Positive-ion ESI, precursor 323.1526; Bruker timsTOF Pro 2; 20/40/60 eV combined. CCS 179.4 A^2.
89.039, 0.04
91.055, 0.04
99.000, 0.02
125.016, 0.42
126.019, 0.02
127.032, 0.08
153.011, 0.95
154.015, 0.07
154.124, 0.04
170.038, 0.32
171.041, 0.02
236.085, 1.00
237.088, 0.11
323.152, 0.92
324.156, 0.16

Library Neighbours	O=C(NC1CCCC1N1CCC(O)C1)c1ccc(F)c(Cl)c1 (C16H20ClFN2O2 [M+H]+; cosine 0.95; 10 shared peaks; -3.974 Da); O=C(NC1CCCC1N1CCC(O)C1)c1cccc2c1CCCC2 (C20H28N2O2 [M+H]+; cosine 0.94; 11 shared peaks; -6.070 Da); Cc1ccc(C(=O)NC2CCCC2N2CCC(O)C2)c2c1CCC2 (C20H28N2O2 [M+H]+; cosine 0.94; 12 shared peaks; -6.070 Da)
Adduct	[M+H]+
Formula	C17H23ClN2O2
Smiles	Cc1cc(Cl)ccc1C(=O)NC1CCCC1N1CCC(O)C1
